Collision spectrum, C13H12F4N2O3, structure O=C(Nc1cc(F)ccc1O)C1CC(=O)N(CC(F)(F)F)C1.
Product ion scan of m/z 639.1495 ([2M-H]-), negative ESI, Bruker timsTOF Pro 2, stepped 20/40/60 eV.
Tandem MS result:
up to 5% at m/z 192.028 [C7H5F3NO2-] 208.042 [C10H7FNO3-].
5 to 30% at m/z 126.036 [C6H5FNO-].
over 30% at m/z 319.071 [C13H11F4N2O3-].
Collision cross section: 229.8
